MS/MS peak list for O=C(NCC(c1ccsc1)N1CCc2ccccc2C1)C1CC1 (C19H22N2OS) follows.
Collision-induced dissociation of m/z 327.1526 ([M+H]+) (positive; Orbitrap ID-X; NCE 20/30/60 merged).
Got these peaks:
strong (>30%): 69.033 126.037 194.063
medium (5-30%): 327.153
weak (<5%): 41.038 99.026 134.096
